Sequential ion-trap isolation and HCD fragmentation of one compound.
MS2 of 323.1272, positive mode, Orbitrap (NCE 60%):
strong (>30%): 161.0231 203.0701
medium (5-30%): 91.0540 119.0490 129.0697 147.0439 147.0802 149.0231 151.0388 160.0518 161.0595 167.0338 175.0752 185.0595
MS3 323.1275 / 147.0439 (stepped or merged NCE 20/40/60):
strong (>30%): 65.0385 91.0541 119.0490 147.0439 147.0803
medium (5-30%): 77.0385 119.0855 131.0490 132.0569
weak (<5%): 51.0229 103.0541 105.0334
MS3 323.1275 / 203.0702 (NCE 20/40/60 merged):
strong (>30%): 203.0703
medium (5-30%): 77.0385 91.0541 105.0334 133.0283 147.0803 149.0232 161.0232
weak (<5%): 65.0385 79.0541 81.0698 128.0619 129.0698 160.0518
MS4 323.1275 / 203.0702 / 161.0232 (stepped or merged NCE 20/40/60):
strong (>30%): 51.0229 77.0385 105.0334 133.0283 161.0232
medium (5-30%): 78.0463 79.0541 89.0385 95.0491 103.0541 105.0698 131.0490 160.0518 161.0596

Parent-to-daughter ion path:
C20H19O4+, minus C11H12O2 gives C9H7O2+
C20H19O4+, minus C8H8O gives C12H11O3+, minus C3H6 gives C9H5O3+
What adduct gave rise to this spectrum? [M+H]+. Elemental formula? C20H18O4. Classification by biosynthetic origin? Shikimates and Phenylpropanoids; Flavonoids. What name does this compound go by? Isobavachromene. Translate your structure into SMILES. CC1(C)C=Cc2c(ccc(C(=O)C=Cc3ccc(O)cc3)c2O)O1.
